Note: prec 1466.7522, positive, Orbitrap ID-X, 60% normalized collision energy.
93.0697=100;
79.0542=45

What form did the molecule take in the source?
[M+NH4]+
Based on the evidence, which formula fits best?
C70H112O31
Formula, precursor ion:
C70H116NO31+
Write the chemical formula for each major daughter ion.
79.0542 C6H7+
What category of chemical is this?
Terpene glycosides
What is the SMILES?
C=CC(C)(O)CCC=C(C)C(=O)OCC1OC(OC2CCC3(C)C(CCC4(C)C3CC=C3C5CC(C)(C)C(O)CC5(C(=O)O)CCC34C)C2(C)C)C(O)C(OC2OC(CO)C(O)C(OC3OC(CO)C(O)C(OC4OC(COC5OC(CO)C(O)C(O)C5O)C(O)C(O)C4O)C3O)C2O)C1O
